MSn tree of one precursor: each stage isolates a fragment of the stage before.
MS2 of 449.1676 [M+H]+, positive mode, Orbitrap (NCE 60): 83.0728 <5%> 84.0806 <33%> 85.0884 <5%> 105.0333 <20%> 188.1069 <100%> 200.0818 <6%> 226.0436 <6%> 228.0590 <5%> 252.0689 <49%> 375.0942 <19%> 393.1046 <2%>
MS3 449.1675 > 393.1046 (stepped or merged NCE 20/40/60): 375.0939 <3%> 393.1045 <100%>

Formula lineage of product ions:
C21H29N4O3S2+ -(C4H8)-> C17H21N4O3S2+
1. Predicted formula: C21H28N4O3S2
2. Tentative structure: CC(C)(C)n1nc2c(c1NC(=O)c1ccc(S(=O)(=O)N3CCCCC3)cc1)CSC2
